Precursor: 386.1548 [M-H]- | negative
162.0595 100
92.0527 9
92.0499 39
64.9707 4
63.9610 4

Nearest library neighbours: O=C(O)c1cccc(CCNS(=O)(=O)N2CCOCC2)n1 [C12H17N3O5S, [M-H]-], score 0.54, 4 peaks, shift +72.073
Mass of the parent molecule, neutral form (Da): 387.1617
Candidate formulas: C20H25N3O3S (+1.1 ppm), C16H24F2N5O2P (-3.9 ppm), C17H27Cl2N5O (+7.3 ppm); 93 CHNOPSFCl formulas within 10 ppm
Molecular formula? C20H25N3O3S
What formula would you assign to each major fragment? 162.0595 C6H12NO2S-, 92.0527 C3H10NS-, 92.0499 C6H6N-, 64.9707 HO2S-, 63.9610 O2S-
What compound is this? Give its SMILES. O=C(NCCc1ccccn1)c1cccc(S(=O)(=O)N2CCCCCC2)c1
Which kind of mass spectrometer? Bruker timsTOF Pro 2
Energy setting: 40 eV
CCS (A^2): 193.3
